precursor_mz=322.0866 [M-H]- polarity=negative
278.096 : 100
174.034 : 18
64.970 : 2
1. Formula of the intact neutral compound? C14H17N3O4S
2. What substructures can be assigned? carboxylic acid; sulfonamide; benzene ring; pyrazole
3. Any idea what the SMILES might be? Cc1cnn(C)c1S(=O)(=O)NCc1ccccc1CC(=O)O
4. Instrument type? Orbitrap ID-X
5. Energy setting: NCE 20
